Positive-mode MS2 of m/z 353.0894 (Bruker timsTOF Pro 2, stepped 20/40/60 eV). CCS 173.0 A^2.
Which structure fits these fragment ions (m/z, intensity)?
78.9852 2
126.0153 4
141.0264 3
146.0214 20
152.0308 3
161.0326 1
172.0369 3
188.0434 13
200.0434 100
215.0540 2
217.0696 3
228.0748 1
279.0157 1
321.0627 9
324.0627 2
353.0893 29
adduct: [M+H]+
formula: C12H15F3N4O3S
groups: methoxy, sulfonamide, pyridine, trifluoromethyl
smiles: COC(C)CS(=O)(=O)NCc1nnc2ccc(C(F)(F)F)cn12
